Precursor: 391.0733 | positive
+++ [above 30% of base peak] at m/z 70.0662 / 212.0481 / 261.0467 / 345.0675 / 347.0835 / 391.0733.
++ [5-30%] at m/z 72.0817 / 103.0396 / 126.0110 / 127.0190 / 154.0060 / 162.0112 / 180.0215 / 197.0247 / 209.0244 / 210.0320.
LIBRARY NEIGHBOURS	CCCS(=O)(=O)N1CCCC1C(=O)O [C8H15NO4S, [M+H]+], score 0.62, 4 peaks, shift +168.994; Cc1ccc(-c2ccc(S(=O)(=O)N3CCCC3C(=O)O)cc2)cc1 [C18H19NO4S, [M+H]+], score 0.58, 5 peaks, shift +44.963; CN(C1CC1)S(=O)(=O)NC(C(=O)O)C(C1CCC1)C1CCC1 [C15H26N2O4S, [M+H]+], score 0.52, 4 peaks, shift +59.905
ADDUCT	[M+H]+
FORMULA	C15H19ClN2O6S
PRECURSOR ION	C15H20ClN2O6S+
SMILES	COC(C)(C(=O)O)C(=O)Nc1ccc(Cl)c(S(=O)(=O)N2CCCC2)c1
NAME	2-{[4-chloro-3-(pyrrolidine-1-sulfonyl)phenyl]carbamoyl}-2-methoxy-2-methylacetic acid
INSTRUMENT	Bruker timsTOF Pro 2
COLLISION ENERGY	stepped 20/40/60 eV
CCS	189.7
